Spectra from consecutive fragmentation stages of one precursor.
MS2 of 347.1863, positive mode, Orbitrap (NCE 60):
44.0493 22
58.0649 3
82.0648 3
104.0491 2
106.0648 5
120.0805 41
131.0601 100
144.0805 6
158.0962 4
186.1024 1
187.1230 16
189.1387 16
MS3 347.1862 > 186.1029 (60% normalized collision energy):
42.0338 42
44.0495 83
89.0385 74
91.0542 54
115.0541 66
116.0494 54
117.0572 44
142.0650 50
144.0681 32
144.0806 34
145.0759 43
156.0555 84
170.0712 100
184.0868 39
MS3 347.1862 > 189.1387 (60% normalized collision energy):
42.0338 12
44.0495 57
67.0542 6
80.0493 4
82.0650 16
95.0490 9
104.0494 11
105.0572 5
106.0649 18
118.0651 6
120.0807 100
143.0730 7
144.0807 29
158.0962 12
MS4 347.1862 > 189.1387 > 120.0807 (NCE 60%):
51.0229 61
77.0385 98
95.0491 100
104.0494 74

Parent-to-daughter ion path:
C21H23N4O+ -(C10H11NO)-> C11H12N3+
C21H23N4O+ -(C9H6N2O)-> C12H17N2+ -(C4H7N)-> C8H10N+
Q: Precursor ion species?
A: [M+H]+
Q: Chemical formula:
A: C21H22N4O
Q: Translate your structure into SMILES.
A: O=C(Cc1ccc2[nH]ncc2c1)N1CC2CN(c3ccccc3)CC2C1
